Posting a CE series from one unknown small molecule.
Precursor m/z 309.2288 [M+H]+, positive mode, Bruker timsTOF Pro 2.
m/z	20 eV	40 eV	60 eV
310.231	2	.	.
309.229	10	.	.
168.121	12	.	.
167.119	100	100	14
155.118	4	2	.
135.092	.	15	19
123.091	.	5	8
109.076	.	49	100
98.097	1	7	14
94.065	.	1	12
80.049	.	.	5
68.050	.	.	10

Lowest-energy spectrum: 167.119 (C9H15N2O+) on top. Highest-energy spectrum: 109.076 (C6H9N2+) on top.
Q: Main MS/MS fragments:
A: 167.119 C9H15N2O+; 135.092 C8H11N2+; 109.076 C6H9N2+; 98.097 C6H12N+; 94.065 C6H8N+; 68.050 C4H6N+
Q: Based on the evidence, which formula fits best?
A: C16H28N4O2
Q: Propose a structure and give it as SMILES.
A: COCCn1nc(C)c(CNC(=O)CN2CCC(C)C2)c1C
